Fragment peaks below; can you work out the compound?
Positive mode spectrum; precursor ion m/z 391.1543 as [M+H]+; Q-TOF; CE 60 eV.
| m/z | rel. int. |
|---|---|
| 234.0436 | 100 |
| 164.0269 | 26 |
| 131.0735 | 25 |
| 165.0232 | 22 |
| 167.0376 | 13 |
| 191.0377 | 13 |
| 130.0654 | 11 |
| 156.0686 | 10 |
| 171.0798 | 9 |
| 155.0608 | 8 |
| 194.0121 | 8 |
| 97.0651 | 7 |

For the [M+H]+ case the neutral comes to 391.1543 - 1.0073 = 390.1470 Da.
Of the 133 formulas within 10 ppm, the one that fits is C19H23ClN4O3 (+3.0 ppm, RDBE 10).
Which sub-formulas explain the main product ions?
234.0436 C11H9ClN3O+, loss of C8H15NO2
191.0377 C10H8ClN2+, loss of C9H16N2O3
156.0686 C10H8N2+, loss of C9H16ClN2O3
131.0735 C9H9N+, loss of C10H15ClN3O3
130.0654 C9H8N+, loss of C10H16ClN3O3
Structure: Cc1cc(NC(=O)N2CCOC3(CCCOC3)C2)nn1-c1cccc(Cl)c1 (C19H23ClN4O3).
